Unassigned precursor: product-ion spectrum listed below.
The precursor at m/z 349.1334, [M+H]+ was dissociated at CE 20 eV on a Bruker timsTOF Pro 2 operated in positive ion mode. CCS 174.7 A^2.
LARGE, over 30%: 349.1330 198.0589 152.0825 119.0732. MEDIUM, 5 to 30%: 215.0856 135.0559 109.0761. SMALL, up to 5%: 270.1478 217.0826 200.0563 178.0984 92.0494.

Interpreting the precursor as [M+H]+ gives M = 349.1334 - 1.0073, i.e. 348.1261 Da.
Candidate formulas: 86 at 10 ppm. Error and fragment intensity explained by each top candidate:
C14H14F2N8O +0.7 ppm, 100%
C16H20N4O3S +1.5 ppm, 100%
C13H21FN4O4S -1.8 ppm, 100%
No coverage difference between C16H20N4O3S and C14H14F2N8O was observed; formula = C16H20N4O3S (+1.5 ppm, RDBE 9).
Major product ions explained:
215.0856 C9H15N2O2S+, loss of C7H6N2O
198.0589 C9H12NO2S+, loss of C7H9N3O
152.0825 C7H10N3O+, loss of C9H11NO2S
135.0559 C7H7N2O+, loss of C9H14N2O2S
119.0732 C8H9N+, loss of C8H12N3O3S
109.0761 C6H9N2+, loss of C10H12N2O3S
Hence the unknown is CC(NC(=O)NCc1cccnc1)c1ccccc1NS(C)(=O)=O, corresponding to C16H20N4O3S.
